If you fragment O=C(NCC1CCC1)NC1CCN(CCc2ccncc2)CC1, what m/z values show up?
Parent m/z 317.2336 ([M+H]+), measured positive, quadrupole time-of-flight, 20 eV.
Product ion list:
Strong [> 30 %]: 224.177 [C12H22N3O+]
Medium [5–30 %]: 113.108 [C6H13N2+],181.135 [C10H17N2O+],232.145 [C13H18N3O+]
Weak [≤ 5 %]: 317.235 [C18H29N4O+]
Ion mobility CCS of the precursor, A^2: 178.9
